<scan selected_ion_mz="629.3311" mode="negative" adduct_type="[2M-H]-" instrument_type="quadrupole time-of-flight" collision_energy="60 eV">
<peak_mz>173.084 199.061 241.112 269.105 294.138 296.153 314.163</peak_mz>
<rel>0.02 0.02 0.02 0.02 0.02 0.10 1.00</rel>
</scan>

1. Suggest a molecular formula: C16H21N5O2
2. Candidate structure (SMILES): C(NC(=O)CC1CN(C)CC1O)c1cccc(-c2nnc[nH]2)c1
